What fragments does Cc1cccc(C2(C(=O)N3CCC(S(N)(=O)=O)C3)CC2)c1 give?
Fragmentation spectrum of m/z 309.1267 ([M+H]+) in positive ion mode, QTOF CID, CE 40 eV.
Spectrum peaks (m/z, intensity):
91.0546 36 C7H7+
105.0701 4 C8H9+
115.0548 8 C9H7+
116.0622 19 C9H8+
129.0699 13 C10H9+
131.0858 100 C10H11+
200.1438 3 C14H18N+
Collision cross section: 170.7
